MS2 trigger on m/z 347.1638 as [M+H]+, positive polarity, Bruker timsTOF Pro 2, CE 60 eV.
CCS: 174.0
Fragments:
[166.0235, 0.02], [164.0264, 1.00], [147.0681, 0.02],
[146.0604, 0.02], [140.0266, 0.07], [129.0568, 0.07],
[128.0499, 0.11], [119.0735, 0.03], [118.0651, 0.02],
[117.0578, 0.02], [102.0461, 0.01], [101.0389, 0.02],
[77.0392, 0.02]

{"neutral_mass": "346.1560", "precursor_ion": "C18H24ClN4O+", "fragments": "164.0264 C9H7ClN+, 140.0266 C7H7ClN+, 129.0568 C9H7N+, 128.0499 C9H6N+, 119.0735 C8H9N+", "formula": "C18H23ClN4O", "smiles": "CCNc1ccc(Cl)cc1C(=O)N1CCC(c2ccnn2C)CC1"}
